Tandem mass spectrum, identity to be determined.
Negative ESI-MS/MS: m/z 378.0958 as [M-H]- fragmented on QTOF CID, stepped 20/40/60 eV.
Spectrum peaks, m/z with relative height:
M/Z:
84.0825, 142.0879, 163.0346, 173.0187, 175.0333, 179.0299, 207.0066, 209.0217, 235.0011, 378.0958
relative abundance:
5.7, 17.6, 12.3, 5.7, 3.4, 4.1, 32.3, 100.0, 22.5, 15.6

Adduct [M-H]- -> M = 378.0958 + 1.0073 = 379.1031 Da
Taking C17H21N3O3S2 from the 133 candidates at 10 ppm (+1.7 ppm error, RDBE 9).
Annotated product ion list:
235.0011 C10H7N2OS2-, loss of C7H13NO2
209.0217 C9H9N2S2-, loss of C8H11NO3
207.0066 C9H7N2S2-, loss of C8H13NO3
163.0346 C8H7N2S-, loss of C9H13NO3S
142.0879 C7H12NO2-, loss of C10H8N2OS2
84.0825 C5H10N-, loss of C12H10N2O3S2
Candidate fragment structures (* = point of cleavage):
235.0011 *C(=O)CSc1ncnc2sc(C)c(C)c12
209.0217 *CSc1ncnc2sc(C)c(C)c12
207.0066 *CSc1ncnc2sc(C)c(C)c12
163.0346 *c1ncnc2sc(C)c(C)c12
The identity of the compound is Cc1sc2ncnc(SCC(=O)OCC(=O)NC3CCCC3)c2c1C, formula C17H21N3O3S2.
